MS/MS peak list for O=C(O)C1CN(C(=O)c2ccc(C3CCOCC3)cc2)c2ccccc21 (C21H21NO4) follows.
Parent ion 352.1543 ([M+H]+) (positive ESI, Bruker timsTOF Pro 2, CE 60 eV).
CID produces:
mz,intensity,formula
77.038,25,C6H5+
79.054,16,C6H7+
91.054,100,C7H7+
103.054,22,C8H7+
105.034,27,C7H5O+
105.070,63,C8H9+
115.055,53,C9H7+
116.062,32,C9H8+
117.070,40,C9H9+
128.062,60,C10H8+
133.065,26,C9H9O+
189.092,100,C12H13O2+
CCS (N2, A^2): 188.7
